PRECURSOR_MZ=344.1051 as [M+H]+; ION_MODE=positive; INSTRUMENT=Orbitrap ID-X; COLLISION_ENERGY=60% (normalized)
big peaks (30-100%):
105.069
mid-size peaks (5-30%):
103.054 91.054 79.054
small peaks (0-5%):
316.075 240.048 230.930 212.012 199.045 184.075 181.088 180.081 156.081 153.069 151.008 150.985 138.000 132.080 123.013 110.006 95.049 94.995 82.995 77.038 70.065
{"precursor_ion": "C17H18N3O3S+", "formula": "C17H17N3O3S", "rdbe": "11", "groups": "ester; benzene ring; thiophene", "name": "ethyl 5-methyl-4-oxo-3-(2-phenylethyl)-3,4-dihydrothieno[3,4-d][1,2,3]triazine-7-carboxylate", "smiles": "CCOC(=O)c1sc(C)c2c(=O)n(CCc3ccccc3)nnc12"}
